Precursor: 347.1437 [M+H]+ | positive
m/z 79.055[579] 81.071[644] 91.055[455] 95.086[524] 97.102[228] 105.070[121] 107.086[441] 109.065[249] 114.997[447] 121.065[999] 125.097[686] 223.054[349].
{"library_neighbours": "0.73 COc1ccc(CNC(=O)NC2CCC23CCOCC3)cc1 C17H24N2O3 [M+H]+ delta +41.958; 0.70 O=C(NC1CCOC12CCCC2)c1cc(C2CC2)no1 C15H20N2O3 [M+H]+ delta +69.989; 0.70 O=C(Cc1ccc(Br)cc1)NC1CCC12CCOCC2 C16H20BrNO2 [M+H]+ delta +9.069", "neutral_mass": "346.1351", "candidate_formulas": "C12H24F2N2O5S (-2.8 ppm), C18H22N2O3S (+3.8 ppm), C23H22OS (-7.8 ppm), C12H27FN2O4S2 (-9.3 ppm), C10H21F3N6O2S (-10.0 ppm); 76 CHNOPSFCl formulas within 10 ppm", "formula": "C18H22N2O3S", "fragments": "125.097 C8H13O+, 121.065 C8H9O+, 81.071 C6H9+", "smiles": "COc1ccccc1Cc1nnc(SCC23CCCC2CCO3)o1", "instrument": "Bruker timsTOF Pro 2", "collision_energy": "40 eV", "ccs": "183.7"}
